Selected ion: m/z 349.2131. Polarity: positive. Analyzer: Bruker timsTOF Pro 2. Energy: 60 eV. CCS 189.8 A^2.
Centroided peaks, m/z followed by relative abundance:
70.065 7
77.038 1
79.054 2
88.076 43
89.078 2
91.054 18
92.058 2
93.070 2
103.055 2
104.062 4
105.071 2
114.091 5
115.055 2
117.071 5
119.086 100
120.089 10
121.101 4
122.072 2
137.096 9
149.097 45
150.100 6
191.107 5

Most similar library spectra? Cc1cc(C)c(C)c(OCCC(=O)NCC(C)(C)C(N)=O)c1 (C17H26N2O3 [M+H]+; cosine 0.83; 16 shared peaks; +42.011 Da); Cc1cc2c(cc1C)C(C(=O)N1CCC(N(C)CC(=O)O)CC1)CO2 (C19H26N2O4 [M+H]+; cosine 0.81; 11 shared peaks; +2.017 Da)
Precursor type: [M+H]+
Empirical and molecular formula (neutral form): C19H28N2O4
What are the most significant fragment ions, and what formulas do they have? 149.097 C10H13O+, 119.086 C9H11+, 88.076 C4H10NO+
Q: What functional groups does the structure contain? amide; benzene ring; morpholine
What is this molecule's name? N-[1-(morpholin-4-yl)-1-oxopropan-2-yl]-3-(2,3,5-trimethylphenoxy)propanamide
Enter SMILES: Cc1cc(C)c(C)c(OCCC(=O)NC(C)C(=O)N2CCOCC2)c1
